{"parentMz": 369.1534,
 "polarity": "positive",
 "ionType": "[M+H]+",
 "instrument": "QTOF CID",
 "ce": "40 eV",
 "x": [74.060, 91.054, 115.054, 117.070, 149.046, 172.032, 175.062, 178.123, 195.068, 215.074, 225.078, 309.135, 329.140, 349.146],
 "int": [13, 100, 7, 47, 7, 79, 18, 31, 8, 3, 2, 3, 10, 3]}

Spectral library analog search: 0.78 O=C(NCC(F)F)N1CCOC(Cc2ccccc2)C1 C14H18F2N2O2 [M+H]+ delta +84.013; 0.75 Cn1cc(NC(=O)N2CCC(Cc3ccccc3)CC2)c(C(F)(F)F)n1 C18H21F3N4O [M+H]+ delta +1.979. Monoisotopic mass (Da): 368.1460. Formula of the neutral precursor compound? C17H19F3N4O2. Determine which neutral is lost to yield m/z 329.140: F2H2. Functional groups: urea; benzene ring; morpholine; pyrazole; trifluoromethyl. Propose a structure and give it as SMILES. c1ccccc1CC1CN(C(=O)Nc2cn(C)nc2C(F)(F)F)CCO1.
